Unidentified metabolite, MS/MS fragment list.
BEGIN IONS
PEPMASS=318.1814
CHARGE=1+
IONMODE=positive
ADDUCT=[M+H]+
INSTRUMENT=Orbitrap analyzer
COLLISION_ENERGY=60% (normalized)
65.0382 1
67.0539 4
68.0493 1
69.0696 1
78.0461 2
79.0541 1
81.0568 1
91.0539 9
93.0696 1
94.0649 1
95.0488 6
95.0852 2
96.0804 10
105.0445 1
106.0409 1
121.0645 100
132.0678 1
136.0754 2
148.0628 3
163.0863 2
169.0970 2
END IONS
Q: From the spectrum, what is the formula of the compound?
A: C17H23N3O3
Q: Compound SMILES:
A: o1nc(Cc2ccc(OC)cc2)nc1C1(COC)CCNCC1
